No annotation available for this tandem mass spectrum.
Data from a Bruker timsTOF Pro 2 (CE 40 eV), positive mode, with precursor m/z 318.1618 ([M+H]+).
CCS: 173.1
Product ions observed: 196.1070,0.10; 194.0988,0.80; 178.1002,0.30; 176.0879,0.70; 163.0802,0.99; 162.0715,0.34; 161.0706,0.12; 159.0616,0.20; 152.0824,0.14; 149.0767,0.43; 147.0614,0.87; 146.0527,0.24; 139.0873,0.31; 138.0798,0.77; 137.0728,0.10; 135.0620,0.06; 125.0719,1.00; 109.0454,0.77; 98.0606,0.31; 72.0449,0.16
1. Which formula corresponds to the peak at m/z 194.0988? C11H13FNO+
2. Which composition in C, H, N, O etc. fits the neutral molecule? C17H20FN3O2
3. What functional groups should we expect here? phenol; alcohol; tertiary amine; benzene ring; pyrrolidine; pyrimidine; aryl fluoride
4. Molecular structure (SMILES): C1(c2cccc(F)c2)CC(O)CN1Cc1nc(O)cc(CC)n1
